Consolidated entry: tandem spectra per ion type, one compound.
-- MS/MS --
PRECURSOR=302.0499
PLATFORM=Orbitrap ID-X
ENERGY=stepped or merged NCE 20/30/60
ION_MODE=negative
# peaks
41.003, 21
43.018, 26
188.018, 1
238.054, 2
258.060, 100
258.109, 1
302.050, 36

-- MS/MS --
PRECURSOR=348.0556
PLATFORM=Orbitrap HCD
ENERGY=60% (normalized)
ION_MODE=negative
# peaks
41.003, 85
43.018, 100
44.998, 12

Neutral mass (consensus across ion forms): 303.0572 from 302.0499 as [M-H]-, 303.0574 from 348.0556 as [M+HCOO]-
Which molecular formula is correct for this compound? C12H14FNO5S. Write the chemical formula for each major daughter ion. from the [M-H]- precursor, 258.060 C11H13FNO3S-; 43.018 C2H3O-; 41.003 C2HO-. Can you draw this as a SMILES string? Cc1cccc(S(=O)(=O)N2CCOC(C(=O)O)C2)c1F.
